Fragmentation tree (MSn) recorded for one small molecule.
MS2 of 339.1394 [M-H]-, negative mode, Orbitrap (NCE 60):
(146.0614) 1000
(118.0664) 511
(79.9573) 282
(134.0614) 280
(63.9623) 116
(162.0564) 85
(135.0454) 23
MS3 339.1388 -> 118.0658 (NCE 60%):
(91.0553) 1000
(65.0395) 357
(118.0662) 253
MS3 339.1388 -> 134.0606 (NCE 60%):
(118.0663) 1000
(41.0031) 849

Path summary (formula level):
C16H23N2O4S- -(C8H15NO4S)-> C8H8N-
C16H23N2O4S- -(C8H15NO3S)-> C8H8NO-
1. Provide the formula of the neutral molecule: C16H24N2O4S
2. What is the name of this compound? 3-(3-{[cyclohexyl(methyl)sulfamoyl]amino}phenyl)propanoic acid
3. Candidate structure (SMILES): CN(C1CCCCC1)S(=O)(=O)Nc1cccc(CCC(=O)O)c1
